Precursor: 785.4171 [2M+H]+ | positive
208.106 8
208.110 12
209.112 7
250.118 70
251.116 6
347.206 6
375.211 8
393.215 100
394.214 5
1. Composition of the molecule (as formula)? C19H28N4O5
2. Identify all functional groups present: carboxylic acid; amide; morpholine; pyrimidine
3. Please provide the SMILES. Cc1nc(N2CCOCC2)[nH]c(=O)c1CCC(=O)NC1(C(=O)O)CCCCC1
4. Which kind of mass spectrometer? Bruker timsTOF Pro 2
5. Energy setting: stepped 20/40/60 eV
6. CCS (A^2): 271.6
